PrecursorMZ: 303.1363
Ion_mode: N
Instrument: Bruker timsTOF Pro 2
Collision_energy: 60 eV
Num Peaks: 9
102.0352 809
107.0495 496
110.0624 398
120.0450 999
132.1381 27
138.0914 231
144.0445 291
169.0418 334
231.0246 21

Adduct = [M-H]-
Fragments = 169.0418 C10H5N2O-, 120.0450 C7H6NO-, 110.0624 C6H8NO-, 107.0495 C7H7O-, 102.0352 C7H4N-
Formula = C16H20N2O4
Smiles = NC(=O)c1cccc(C(=O)N2CCCCC2CCC(=O)O)c1
Name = 3-[1-(3-carbamoylbenzoyl)piperidin-2-yl]propanoic acid
